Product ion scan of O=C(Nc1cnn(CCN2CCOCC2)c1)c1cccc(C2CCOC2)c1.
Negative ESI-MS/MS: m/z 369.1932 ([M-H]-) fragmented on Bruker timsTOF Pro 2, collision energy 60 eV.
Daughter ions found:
108.020=100
120.020=3
147.080=4
214.086=4
227.083=5
228.092=3
255.101=14
268.111=37
Ion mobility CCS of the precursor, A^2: 207.3
